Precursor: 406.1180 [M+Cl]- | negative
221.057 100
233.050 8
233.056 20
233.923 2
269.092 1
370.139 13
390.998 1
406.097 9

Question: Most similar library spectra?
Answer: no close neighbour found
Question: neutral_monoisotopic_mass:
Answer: 371.1481
Question: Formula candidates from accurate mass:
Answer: C19H21N3O5 (+1.3 ppm), C11H23ClF5N5O (-6.8 ppm), C24H21NO3 (-9.6 ppm); 83 CHNOPSFCl formulas within 10 ppm
Question: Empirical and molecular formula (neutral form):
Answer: C19H21N3O5
Question: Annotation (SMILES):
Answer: C1C(C(=O)NCc2ccc(C(N)=O)o2)CC(=O)N1c1cc(C)ccc1OC
Question: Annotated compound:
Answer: N-[(5-carbamoylfuran-2-yl)methyl]-1-(2-methoxy-5-methylphenyl)-5-oxopyrrolidine-3-carboxamide
Question: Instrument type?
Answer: Bruker timsTOF Pro 2
Question: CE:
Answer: 20/40/60 eV combined
Question: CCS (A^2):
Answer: 263.7
